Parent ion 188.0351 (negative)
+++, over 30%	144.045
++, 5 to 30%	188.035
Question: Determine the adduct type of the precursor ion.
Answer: [M-H]-
Question: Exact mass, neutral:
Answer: 189.0426
Question: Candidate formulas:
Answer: C8H9F2NS (0.0 ppm), C10H7NO3 (-1.1 ppm), C5H8ClN5O (+3.4 ppm)
Question: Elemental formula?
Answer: C10H7NO3
Question: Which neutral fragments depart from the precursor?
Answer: CO2 (carbon dioxide) to 144.045
Question: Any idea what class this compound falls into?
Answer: Organoheterocyclic compounds > Quinolines and derivatives > Quinoline carboxylic acids
Question: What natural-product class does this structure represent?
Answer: Alkaloids / Anthranilic acid alkaloids / Acridone alkaloids
Question: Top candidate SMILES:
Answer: c1c(C(=O)O)[nH]c2ccccc2c1=O
Question: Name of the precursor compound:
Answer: kynurenic acid
Question: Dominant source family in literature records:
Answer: Hominidae
Question: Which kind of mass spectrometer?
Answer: Orbitrap ID-X, MSn scans merged into one pseudo-MS2
Question: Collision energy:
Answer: stepped or merged NCE 15/20/40/60
